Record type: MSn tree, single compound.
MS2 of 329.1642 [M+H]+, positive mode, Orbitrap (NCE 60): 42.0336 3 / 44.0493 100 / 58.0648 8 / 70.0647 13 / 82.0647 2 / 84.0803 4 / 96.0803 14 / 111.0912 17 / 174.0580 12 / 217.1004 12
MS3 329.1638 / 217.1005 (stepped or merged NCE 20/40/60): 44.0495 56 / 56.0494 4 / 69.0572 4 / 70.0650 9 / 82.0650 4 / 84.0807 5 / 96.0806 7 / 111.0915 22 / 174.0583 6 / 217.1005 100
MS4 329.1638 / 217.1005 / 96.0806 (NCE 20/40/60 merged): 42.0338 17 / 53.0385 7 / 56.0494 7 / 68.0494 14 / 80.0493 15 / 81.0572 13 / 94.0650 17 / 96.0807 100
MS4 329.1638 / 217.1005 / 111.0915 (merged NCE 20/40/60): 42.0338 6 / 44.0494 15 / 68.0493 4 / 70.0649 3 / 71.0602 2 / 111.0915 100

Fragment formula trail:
C14H25N4O3S+, minus C5H8N2O gives C9H17N2O2S+, minus C3H7NO2S gives C6H10N+
C14H25N4O3S+, minus C5H8N2O gives C9H17N2O2S+, minus C3H6O2S gives C6H11N2+
FORMULA: C14H24N4O3S
SMILES: N(C1CCN(Cc2nc(C(C)C)no2)CC1)S(=O)(=O)C1CC1
